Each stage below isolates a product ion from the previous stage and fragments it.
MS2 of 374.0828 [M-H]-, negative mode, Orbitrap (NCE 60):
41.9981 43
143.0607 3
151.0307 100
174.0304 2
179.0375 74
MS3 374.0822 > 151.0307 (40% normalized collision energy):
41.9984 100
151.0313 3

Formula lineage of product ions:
C17H14ClFN5O2- -(C7H11ClFN3O2)-> C10H3N2-
Question: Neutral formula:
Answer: C17H15ClFN5O2
Question: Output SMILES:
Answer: CCc1nc2ccc(Cl)cn2c1C(=O)Nc1ccc(F)c(NC(N)=O)c1
